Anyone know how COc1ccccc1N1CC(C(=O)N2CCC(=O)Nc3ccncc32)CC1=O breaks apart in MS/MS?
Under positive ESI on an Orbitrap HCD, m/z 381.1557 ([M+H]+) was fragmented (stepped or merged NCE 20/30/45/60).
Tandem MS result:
   ProductMz       Height
=========================
     91.0541         0.03
     93.0571         0.04
    108.0806         0.03
    118.0650         0.03
    120.0443         0.21
    121.0520         0.65
    136.0757         1.00
    146.0711         0.41
    164.0819         0.11
    218.0925         0.59
    231.0699         0.04
    246.0876         0.64
    381.1555         0.19
